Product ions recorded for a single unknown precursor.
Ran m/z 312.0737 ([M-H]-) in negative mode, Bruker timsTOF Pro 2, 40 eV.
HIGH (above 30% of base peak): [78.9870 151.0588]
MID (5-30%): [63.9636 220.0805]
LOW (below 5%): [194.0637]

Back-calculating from [M-H]-, 312.0737 + 1.0073 yields a neutral mass of 313.0810 Da.
Taking C14H19NO3S2 from the 50 candidates at 10 ppm (+1.1 ppm error, RDBE 6).
Annotated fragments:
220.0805 C12H14NOS-, loss of C2H4O2S
194.0637 C10H12NOS-, loss of C4H6O2S
151.0588 C9H11S-, loss of C5H7NO3S
78.9870 CH3O2S-, loss of C13H15NOS
63.9636 O2S-, loss of C14H18NOS
Assigned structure CC1CCc2c(C(=O)NC3CCS(=O)(=O)C3)csc2C1; molecular formula C14H19NO3S2.
